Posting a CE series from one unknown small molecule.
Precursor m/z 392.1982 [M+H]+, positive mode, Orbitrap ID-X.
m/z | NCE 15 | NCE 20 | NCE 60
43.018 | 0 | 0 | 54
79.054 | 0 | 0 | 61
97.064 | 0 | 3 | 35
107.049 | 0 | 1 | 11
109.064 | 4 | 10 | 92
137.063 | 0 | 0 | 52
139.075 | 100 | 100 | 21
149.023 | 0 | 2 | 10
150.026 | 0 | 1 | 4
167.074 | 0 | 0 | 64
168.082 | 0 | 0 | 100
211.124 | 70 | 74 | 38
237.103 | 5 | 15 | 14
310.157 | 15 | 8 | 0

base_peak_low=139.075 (C8H11O2+); base_peak_high=168.082 (C9H11FNO+)
{"fragments": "310.157 C15H21FN3O3+; 237.103 C12H14FN2O2+; 211.124 C11H16FN2O+; 168.082 C9H11FNO+; 167.074 C9H10FNO+; 139.075 C8H11O2+; 137.063 C8H8FN+; 109.064 C7H9O+", "formula": "C20H26FN3O4", "smiles": "COCC(NC(=O)N1CCN(c2ccc(F)c(OC)c2)CC1)c1ccc(C)o1"}
